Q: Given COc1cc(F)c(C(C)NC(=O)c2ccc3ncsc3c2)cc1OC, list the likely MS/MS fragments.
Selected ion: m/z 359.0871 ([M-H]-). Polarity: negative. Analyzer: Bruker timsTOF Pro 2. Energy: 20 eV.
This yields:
MAJOR:
324.0581 339.0821 359.0885
MODERATE:
159.0021 210.0383 270.0596 281.0519 309.0356
